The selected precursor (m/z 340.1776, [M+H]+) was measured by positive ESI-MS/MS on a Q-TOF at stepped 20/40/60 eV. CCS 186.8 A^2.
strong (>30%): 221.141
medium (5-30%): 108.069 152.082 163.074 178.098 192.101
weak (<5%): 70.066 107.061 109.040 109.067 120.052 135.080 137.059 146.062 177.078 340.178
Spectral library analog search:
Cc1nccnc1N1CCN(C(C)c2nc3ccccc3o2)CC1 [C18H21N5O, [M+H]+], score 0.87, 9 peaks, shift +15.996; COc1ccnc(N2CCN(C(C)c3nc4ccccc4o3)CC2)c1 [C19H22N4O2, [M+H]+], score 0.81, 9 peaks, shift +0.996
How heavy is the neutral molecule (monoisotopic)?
339.1695
Formulas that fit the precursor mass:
C13H24F3N5S (-0.4 ppm), C18H21N5O2 (+2.4 ppm), C16H26N3O3P (-2.5 ppm), C23H21N3 (-9.5 ppm); 33 CHNOPSFCl formulas within 10 ppm
Formula:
C18H21N5O2
Annotated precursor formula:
C18H22N5O2+
Label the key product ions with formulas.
221.141 C11H17N4O+, 178.098 C9H12N3O+, 152.082 C7H10N3O+
Sum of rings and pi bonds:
11
Canonical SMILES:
COc1cncc(N2CCN(C(C)c3nc4ccccc4o3)CC2)n1
Compound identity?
2-{1-[4-(6-methoxypyrazin-2-yl)piperazin-1-yl]ethyl}-1,3-benzoxazole
